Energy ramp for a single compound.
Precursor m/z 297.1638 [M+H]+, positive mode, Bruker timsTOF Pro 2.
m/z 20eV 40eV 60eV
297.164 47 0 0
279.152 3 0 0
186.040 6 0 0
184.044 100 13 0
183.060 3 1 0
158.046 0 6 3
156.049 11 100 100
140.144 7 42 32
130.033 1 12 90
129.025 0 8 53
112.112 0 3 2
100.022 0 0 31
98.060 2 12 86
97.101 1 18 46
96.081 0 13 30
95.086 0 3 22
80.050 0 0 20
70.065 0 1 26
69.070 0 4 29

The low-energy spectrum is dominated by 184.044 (C8H10NO2S+), the high-energy spectrum by 156.049 (C7H10NOS+).
fragments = 184.044 C8H10NO2S+; 156.049 C7H10NOS+; 140.144 C9H18N+; 130.033 C5H8NOS+; 129.025 C5H7NOS+; 100.022 C4H6NS+; 98.060 C5H8NO+; 97.101 C7H13+
formula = C15H24N2O2S
smiles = Cc1nc(SC(C)C(=O)NCC2CCCCC2)oc1C
